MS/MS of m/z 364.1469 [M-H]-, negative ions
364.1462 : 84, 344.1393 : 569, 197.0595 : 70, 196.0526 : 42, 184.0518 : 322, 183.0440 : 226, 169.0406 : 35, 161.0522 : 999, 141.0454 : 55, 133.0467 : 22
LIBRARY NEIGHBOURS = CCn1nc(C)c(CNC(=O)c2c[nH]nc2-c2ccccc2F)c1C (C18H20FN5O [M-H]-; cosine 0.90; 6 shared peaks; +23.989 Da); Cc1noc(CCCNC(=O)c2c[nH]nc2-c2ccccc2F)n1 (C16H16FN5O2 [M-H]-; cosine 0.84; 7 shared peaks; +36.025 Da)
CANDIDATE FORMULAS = C21H20FN3O2 (+0.6 ppm), C13H25ClFN7S (-6.3 ppm), C15H28ClF4NS (-6.9 ppm); 70 CHNOPSFCl formulas within 10 ppm
FORMULA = C21H20FN3O2
FRAGMENTS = 344.1393 C21H18N3O2-, 184.0518 C10H6N3O-, 169.0406 C10H5N2O-, 161.0522 C9H6FN2-, 141.0454 C9H5N2-
RDBE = 13
GROUPS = amide; benzene ring; pyrazole; aryl fluoride
SMILES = O=C(NCC1CCOC1c1ccccc1)c1c[nH]nc1-c1ccccc1F
NAME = 3-(2-fluorophenyl)-N-{[(2R,3S)-2-phenyloxolan-3-yl]methyl}-1H-pyrazole-4-carboxamide
INSTRUMENT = Bruker timsTOF Pro 2
COLLISION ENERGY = 40 eV
CCS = 201.7
